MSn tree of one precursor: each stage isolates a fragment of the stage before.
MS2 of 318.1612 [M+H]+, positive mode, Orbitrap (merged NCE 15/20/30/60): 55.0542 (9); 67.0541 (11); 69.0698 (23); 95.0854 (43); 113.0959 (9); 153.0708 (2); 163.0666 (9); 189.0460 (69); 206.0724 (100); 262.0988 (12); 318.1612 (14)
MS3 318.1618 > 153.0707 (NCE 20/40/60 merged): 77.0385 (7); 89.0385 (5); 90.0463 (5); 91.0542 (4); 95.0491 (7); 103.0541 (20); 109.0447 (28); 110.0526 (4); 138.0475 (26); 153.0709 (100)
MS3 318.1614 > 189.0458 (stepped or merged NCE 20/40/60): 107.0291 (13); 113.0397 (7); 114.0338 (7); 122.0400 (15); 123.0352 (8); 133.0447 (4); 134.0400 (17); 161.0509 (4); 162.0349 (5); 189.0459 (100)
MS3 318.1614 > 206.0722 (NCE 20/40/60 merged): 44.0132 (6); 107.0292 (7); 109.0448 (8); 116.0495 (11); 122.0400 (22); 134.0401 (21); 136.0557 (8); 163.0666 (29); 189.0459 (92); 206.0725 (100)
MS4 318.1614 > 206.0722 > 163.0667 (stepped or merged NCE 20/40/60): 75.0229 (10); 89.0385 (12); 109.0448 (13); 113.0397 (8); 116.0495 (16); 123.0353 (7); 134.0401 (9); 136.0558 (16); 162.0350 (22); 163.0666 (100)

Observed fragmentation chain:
C17H21FN3O2+ -(C7H15NO)-> C10H6FN2O+
C17H21FN3O2+ -(C7H12O)-> C10H9FN3O+ -(CHNO)-> C9H8FN2+
Molecular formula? C17H20FN3O2
Structure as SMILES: CC1(C)CC(NC(=O)c2cnn(-c3ccccc3F)c2)CCO1
